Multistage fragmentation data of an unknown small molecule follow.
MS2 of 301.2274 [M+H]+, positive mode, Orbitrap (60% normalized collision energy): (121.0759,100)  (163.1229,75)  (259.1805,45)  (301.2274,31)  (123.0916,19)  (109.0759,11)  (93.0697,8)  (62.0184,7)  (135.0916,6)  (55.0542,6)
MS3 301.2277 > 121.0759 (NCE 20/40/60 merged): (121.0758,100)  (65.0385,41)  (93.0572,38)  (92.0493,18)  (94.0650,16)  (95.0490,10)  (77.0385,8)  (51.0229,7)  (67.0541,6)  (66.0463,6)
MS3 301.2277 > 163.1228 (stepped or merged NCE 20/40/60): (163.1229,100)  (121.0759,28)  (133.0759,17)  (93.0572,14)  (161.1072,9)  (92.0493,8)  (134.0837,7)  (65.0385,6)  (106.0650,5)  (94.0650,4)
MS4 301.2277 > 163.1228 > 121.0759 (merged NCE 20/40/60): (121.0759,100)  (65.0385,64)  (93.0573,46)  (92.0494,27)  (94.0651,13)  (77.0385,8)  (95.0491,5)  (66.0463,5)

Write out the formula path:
C19H29N2O+ -(C12H20O)-> C7H9N2+
C19H29N2O+ -(C9H14O)-> C10H15N2+ -(C3H6)-> C7H9N2+
Formula	C19H28N2O
Smiles	O=C(CCC1CCCCC1)Nc1cccc(N2CCCC2)c1
Name	3-cyclohexyl-N-[3-(1-pyrrolidinyl)phenyl]propanamide
